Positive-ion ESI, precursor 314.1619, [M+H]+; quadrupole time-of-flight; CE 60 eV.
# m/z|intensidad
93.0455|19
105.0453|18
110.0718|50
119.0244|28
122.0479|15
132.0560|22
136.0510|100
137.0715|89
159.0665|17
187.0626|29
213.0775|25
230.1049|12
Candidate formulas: C16H19N5O2 (+2.4 ppm), C16H27NOS2 (+3.9 ppm), C13H23ClF3N3 (+4.4 ppm), C9H24N5O5P (+10.0 ppm); 28 CHNOPSFCl formulas within 10 ppm. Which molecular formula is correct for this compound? C16H19N5O2. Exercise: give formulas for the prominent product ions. 187.0626 C9H7N4O+, 137.0715 C7H9N2O+, 136.0510 C6H6N3O+, 119.0244 C6H3N2O+, 110.0718 C5H8N3+. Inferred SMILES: CC(C)c1cc(C(=O)Nc2ccc(NC(=O)C3CC3)nc2)n[nH]1.
